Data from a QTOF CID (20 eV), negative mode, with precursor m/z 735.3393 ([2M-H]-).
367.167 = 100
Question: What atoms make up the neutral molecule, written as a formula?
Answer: C21H24N2O4
Question: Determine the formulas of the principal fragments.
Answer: 367.167 C21H23N2O4-
